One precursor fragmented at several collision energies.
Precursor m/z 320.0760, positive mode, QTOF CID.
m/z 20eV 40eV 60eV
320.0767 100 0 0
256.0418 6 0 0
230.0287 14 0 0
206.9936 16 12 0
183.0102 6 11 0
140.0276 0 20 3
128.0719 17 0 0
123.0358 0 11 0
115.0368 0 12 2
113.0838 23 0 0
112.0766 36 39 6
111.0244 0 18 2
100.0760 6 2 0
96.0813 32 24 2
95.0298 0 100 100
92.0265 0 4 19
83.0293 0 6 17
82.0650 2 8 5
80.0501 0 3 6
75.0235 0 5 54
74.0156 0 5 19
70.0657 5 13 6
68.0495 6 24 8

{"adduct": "[M+H]+", "fragments": "206.9936 C7H5F2O3S+, 123.0358 C3H9NO2S+, 115.0368 C6H5F2+, 113.0838 C6H11NO+, 112.0766 C6H10NO+, 96.0813 C6H10N+, 75.0235 C6H3+, 74.0156 C6H2+", "formula": "C13H15F2NO4S", "smiles": "O=S(=O)(c1ccccc1OC(F)F)N1CCOCC12CC2"}
